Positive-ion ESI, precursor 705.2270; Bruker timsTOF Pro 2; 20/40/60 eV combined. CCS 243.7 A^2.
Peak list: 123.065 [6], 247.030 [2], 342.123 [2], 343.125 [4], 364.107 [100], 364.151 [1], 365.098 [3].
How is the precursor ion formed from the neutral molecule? [2M+Na]+
Which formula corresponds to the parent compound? C18H16FN3O3
Assigned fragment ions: 364.107 C18H16FN3NaO3+
Identify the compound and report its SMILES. c1(F)ccc(C(C)NC(=O)Cn2c(=O)[nH]c(=O)c3ccccc32)cc1
